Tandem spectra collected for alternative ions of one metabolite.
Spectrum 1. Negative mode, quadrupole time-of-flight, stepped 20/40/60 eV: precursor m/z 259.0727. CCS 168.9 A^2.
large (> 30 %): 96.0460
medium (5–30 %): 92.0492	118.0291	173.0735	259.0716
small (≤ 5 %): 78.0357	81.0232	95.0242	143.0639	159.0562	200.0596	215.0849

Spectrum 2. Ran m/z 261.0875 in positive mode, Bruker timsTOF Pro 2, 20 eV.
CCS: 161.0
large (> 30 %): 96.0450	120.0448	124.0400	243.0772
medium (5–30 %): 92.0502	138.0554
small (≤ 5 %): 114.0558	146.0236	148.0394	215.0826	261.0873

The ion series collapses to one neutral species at 260.0800 from 259.0727 as [M-H]-; 260.0802 from 261.0875 as [M+H]+.
1. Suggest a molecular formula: C13H12N2O4
2. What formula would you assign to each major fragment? from the [M+H]+ precursor, 243.0772 C13H11N2O3+; 138.0554 C7H8NO2+; 124.0400 C6H6NO2+; 120.0448 C7H6NO+; 96.0450 C5H6NO+
3. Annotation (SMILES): Cc1cc(CC(=O)Nc2cccc(C(=O)O)c2)no1
